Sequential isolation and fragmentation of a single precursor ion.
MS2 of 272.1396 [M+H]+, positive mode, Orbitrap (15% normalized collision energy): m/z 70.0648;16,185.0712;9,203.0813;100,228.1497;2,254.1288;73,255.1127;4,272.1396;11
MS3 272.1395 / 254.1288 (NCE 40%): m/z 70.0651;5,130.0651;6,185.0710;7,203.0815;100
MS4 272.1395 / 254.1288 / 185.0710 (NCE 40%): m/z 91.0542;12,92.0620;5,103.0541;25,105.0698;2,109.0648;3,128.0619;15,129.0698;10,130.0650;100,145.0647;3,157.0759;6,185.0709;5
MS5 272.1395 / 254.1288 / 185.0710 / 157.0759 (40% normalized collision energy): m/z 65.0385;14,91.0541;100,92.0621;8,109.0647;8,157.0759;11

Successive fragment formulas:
C15H18N3O2+, minus H2O gives C15H16N3O+, minus C4H7N gives C11H9N2O+, minus CO gives C10H9N2+
Question: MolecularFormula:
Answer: C15H17N3O2
Question: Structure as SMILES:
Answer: Cc1ccc(-c2cc(C(=O)NC3(CO)CC3)[nH]n2)cc1
